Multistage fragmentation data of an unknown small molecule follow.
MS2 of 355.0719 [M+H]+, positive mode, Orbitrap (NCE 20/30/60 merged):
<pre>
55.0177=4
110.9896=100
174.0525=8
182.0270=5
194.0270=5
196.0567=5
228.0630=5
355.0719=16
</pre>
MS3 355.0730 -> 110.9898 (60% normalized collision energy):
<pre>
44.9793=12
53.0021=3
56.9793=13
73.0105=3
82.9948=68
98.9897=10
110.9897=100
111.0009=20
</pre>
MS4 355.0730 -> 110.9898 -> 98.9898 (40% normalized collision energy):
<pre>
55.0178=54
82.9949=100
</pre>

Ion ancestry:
C16H14F3N2O2S+ -(C11H11F3N2O)-> C5H3OS+ -(C)-> C4H3OS+
FORMULA: C16H13F3N2O2S
SMILES: O=C(Nc1ccccc1C(F)(F)F)C1CN(C(=O)c2cccs2)C1
